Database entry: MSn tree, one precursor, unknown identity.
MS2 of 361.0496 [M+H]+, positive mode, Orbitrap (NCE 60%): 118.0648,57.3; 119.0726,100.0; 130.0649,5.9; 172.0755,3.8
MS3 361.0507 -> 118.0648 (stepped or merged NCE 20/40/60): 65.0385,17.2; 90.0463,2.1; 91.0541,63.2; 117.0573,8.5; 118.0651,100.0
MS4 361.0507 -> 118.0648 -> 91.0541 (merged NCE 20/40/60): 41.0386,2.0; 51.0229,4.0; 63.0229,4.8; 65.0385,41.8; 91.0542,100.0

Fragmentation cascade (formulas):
C18H15Cl2N2O2+ -(C10H7Cl2NO2)-> C8H8N+ -(CHN)-> C7H7+
1. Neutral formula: C18H14Cl2N2O2
2. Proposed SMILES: O=C1CC(N2CCc3ccccc32)C(=O)N1c1cc(Cl)cc(Cl)c1
